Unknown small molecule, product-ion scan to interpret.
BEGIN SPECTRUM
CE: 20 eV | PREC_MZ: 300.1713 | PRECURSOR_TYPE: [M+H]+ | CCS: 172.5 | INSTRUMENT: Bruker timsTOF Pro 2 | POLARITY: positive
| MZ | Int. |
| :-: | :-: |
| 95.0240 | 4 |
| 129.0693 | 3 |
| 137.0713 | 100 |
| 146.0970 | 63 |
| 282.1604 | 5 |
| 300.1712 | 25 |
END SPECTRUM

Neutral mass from [M+H]+: 300.1713 - 1.0073 = 299.1640 Da.
Formula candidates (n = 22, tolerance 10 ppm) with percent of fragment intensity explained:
C14H22FN3O3 -1.7 ppm, 96%
C17H21N3O2 +2.2 ppm, 99%
C10H18FN9O +7.3 ppm, 96%
Scoring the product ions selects C17H21N3O2 (mass error +2.2 ppm, RDBE 9).
Proposed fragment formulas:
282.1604 C17H20N3O+, loss of water (H2O)
146.0970 C10H12N+, loss of C7H10N2O2
137.0713 C7H9N2O+, loss of C10H13NO
95.0240 C4H3N2O+, loss of C13H19NO
Fragments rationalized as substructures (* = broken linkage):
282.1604 *CC1c2ccccc2CCN1C(=O)c1cnn(CCC)c1
146.0970 *CC1c2ccccc2CCN1*
137.0713 *C(=O)c1cnn(CCC)c1
95.0240 *C(=O)c1cnn(*)c1
Solution: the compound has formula C17H21N3O2 and SMILES CCCn1cc(C(=O)N2CCc3ccccc3C2CO)cn1.
